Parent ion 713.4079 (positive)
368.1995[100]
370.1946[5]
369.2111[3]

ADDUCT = [2M+Na]+
NEUTRAL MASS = 345.2086
FORMULA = C16H31N3O3S
INSTRUMENT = Bruker timsTOF Pro 2
COLLISION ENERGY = 40 eV
CCS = 268.2
